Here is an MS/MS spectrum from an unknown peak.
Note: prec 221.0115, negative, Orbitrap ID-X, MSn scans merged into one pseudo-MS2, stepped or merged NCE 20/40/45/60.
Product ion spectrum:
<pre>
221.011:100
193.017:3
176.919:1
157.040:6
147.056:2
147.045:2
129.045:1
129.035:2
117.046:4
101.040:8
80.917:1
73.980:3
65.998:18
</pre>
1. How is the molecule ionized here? [M-H]-
2. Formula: C10H7ClN2O2
3. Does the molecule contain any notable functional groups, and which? benzene ring, aryl chloride
4. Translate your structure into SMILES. c1cccc(-n2[nH]c(Cl)cc(=O)c2=O)c1
5. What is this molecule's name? 6-chloro-4-hydroxy-2-phenyl-3(2H)-pyridazinone
